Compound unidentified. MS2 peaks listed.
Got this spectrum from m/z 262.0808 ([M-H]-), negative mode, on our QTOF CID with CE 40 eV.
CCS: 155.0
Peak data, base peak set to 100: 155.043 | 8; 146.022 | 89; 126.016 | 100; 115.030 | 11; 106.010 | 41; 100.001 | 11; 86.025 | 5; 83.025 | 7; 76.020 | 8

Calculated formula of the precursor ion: C10H11F3N3O2-. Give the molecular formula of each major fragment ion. 155.043 C7H5F2N2-, 146.022 C6H3F3N-, 126.016 C6H2F2N-, 115.030 C7H3N2-, 106.010 C6HFN-, 83.025 C3H3N2O-, 76.020 C5H2N-. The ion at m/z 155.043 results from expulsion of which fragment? C3H6FNO2. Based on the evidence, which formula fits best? C10H12F3N3O2. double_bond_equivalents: 5. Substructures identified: amide; alcohol; primary amine; pyridine; trifluoromethyl. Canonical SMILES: NC(CO)CNC(=O)c1ccc(C(F)(F)F)cn1.
